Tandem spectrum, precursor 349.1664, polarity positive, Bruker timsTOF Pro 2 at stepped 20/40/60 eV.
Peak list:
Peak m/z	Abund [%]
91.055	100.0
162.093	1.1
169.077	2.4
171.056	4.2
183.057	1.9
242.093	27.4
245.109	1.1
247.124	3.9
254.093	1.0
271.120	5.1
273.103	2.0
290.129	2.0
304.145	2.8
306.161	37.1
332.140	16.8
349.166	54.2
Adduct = [M+H]+
Formula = C20H20N4O2
Smiles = CN(Cc1ccccc1)C(=O)Cn1cc(C(N)=O)c(-c2ccccc2)n1
Name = 1-{[benzyl(methyl)carbamoyl]methyl}-3-phenyl-1H-pyrazole-4-carboxamide
